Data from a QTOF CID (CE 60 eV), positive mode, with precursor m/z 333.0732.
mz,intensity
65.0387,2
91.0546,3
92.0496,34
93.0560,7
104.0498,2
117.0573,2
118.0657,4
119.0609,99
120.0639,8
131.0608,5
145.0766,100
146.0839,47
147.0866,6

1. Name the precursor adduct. [M+H]+
2. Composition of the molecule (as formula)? C16H16N2O2S2
3. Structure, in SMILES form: Cc1cccn2cc(CSc3ccccc3S(C)(=O)=O)nc12
4. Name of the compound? 2-{[(2-methanesulfonylphenyl)sulfanyl]methyl}-8-methylimidazo[1,2-a]pyridine
